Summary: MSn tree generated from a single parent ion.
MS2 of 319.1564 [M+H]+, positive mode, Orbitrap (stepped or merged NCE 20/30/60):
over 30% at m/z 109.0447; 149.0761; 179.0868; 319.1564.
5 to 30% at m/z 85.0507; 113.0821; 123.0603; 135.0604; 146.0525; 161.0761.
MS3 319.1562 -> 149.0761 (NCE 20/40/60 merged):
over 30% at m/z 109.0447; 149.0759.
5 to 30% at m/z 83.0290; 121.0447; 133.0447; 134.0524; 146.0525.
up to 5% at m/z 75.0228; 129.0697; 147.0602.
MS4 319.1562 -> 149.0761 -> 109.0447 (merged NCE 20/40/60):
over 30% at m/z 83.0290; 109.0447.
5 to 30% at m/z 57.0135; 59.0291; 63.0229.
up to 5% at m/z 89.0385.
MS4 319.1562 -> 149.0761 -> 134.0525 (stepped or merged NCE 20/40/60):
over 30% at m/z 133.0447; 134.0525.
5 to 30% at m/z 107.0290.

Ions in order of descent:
C16H20FN4O2+ -(C6H10N4O2)-> C10H10F+ -(C3H4)-> C7H6F+
C16H20FN4O2+ -(C6H10N4O2)-> C10H10F+ -(CH3)-> C9H7F+
{"formula": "C16H19FN4O2", "smiles": "CCn1cnnc1NC(=O)C1(c2cccc(F)c2)CCOCC1"}
